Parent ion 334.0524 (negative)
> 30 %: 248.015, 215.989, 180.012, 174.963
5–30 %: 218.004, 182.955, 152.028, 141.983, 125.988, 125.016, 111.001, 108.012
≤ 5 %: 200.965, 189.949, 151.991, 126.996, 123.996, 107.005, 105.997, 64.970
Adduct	[M-H]-
Formula	C13H18ClNO5S
Fragments	248.015 C9H11ClNO3S-, 218.004 C8H9ClNO2S-, 215.989 C8H7ClNO2S-, 180.012 C8H6NO2S-, 174.963 C6H4ClO2S-, 125.016 C7H6Cl-, 111.001 C6H4Cl-, 108.012 C2H6NO2S-
Rdbe	5
Smiles	CCN(CC(C)C(=O)O)S(=O)(=O)c1ccc(Cl)cc1OC
Instrument	Bruker timsTOF Pro 2
Collision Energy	40 eV
Ccs	179.2
